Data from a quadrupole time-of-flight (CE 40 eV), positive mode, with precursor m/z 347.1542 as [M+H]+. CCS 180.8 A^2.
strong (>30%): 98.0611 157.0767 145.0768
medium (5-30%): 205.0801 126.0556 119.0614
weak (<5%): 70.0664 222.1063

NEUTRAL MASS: 346.1463
PRECURSOR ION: C17H23N4O2S+
DIAGNOSTIC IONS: 70.0664 = pyrrolinium (proline/pyrrolidine immonium)
FORMULA: C17H22N4O2S
RDBE: 9
SMILES: CSCCC(NC(=O)CN1CCCC1=O)c1nc2ccccc2[nH]1
NAME: N-[1-(1H-1,3-benzodiazol-2-yl)-3-(methylsulfanyl)propyl]-2-(2-oxopyrrolidin-1-yl)acetamide
